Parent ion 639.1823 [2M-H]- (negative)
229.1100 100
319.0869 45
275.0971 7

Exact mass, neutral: 320.0943. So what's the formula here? C14H16N4O3S. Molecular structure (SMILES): Cc1nn(C)c2ncc(C(=O)NC3(C(=O)O)CCSC3)cc12. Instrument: Bruker timsTOF Pro 2. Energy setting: 40 eV. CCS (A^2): 243.2.
